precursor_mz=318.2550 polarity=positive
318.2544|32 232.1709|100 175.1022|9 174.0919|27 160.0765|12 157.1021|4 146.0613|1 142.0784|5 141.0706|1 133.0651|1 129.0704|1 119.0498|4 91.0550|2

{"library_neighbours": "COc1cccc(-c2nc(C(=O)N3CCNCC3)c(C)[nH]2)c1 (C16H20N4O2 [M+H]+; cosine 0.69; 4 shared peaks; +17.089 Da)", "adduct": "[M+H]+", "formula": "C19H31N3O", "precursor_ion": "C19H32N3O+", "fragments": "232.1709 C15H22NO+, 174.0919 C11H12NO+, 160.0765 C10H10NO+", "rdbe": "6", "smiles": "O=C(c1ccccc1CC(C)(C)C)N(C)CCN1CCNCC1", "instrument": "Bruker timsTOF Pro 2", "collision_energy": "20/40/60 eV combined"}
